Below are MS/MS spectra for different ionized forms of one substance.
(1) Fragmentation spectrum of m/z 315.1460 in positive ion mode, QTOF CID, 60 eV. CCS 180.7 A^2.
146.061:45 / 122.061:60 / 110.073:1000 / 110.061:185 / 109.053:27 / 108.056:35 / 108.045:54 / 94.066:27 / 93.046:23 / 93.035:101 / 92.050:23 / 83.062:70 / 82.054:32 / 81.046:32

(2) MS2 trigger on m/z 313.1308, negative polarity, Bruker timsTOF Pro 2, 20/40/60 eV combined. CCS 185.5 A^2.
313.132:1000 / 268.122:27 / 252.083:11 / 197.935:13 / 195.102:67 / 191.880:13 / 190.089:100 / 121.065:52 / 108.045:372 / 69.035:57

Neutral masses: 314.1387 from 315.1460 as [M+H]+, 314.1381 from 313.1308 as [M-H]-.
1. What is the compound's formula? C16H18N4O3
2. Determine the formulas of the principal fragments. from the [M-H]- precursor, 190.089 C11H12NO2-; 108.045 C6H6NO-; 69.035 C4H5O-
3. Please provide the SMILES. Cn1cc(N2CC(C(=O)Nc3cccc(O)c3)CCC2=O)cn1
